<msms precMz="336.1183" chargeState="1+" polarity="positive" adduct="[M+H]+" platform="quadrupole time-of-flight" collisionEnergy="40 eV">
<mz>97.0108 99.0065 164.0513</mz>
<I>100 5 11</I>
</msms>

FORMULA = C16H18FN3O2S
SMILES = Cc1cc(NCC(=O)N(C)Cc2cccs2)c(C(N)=O)cc1F
